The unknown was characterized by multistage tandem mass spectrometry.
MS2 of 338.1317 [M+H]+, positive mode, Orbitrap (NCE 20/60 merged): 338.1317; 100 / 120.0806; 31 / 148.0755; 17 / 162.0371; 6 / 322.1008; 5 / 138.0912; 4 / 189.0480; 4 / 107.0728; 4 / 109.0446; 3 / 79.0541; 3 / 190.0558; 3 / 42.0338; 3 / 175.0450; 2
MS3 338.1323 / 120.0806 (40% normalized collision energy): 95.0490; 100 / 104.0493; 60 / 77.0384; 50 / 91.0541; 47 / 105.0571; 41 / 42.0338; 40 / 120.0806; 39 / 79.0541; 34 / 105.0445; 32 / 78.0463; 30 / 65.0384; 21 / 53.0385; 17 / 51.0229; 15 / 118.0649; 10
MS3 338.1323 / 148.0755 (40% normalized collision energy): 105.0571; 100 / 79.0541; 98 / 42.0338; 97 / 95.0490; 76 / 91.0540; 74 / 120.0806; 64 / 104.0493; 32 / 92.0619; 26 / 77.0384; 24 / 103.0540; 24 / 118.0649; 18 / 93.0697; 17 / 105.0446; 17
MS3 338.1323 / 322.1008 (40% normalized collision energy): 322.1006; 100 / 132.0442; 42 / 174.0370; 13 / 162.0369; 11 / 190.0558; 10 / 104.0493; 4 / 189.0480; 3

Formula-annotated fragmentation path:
C19H20N3OS+, minus C11H10N2OS gives C8H10N+
C19H20N3OS+, minus C10H10N2S gives C9H10NO+
C19H20N3OS+, minus CH4 gives C18H16N3OS+
formula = C19H19N3OS
smiles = CN(C)c1cccc(C(=O)NCc2ccnc(-c3ccsc3)c2)c1
